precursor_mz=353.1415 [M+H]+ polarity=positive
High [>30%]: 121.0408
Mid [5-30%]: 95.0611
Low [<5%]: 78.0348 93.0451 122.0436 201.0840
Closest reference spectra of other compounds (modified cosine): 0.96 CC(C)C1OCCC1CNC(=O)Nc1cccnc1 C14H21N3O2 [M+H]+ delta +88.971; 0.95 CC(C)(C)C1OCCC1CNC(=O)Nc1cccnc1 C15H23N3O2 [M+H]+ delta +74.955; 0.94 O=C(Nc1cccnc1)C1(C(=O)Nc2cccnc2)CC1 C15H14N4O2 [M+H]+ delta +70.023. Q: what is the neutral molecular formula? C19H17FN4O2. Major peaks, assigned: 201.0840 C12H10FN2+; 93.0451 C5H5N2+. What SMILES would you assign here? O=C(Nc1ccncc1)C1CCOC1c1ccnn1-c1ccc(F)cc1. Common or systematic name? (2S,3S)-2-[1-(4-fluorophenyl)-1H-pyrazol-5-yl]-N-(pyridin-4-yl)oxolane-3-carboxamide. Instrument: Bruker timsTOF Pro 2. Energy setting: 60 eV. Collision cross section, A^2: 182.1.
